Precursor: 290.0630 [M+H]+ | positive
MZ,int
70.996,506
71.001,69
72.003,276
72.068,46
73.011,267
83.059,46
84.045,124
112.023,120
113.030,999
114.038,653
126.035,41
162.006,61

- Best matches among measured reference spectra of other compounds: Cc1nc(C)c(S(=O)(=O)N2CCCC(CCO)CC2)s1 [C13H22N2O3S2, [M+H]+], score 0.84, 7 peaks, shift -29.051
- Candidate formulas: C10H15N3O3S2 (+0.8 ppm), C11H8FN7S (+3.9 ppm), C9H20ClNO3S2 (-5.5 ppm), C10H18ClF2NS2 (+6.9 ppm); 48 CHNOPSFCl formulas within 10 ppm
- What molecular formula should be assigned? C10H15N3O3S2
- Fragment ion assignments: 114.038 C5H8NS+, 113.030 C5H7NS+, 112.023 C5H6NS+, 84.045 C4H6NO+, 72.068 C3H8N2+
- Structure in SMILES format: CC(=O)NC1CN(S(=O)(=O)c2sc(C)nc2C)C1
- Instrument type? Bruker timsTOF Pro 2
- Which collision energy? 60 eV
- Collision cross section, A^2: 156.4
